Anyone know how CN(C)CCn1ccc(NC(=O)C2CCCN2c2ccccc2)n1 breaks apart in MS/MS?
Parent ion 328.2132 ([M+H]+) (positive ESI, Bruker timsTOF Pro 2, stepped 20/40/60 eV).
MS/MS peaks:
Abundant: 146.0970 [C10H12N+],328.2140 [C18H26N5O+]
Less abundant: 72.0816 [C4H10N+],104.0500 [C7H6N+]
Low abundance: 77.0393 [C6H5+],144.0813 [C10H10N+]
Ion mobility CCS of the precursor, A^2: 182.4
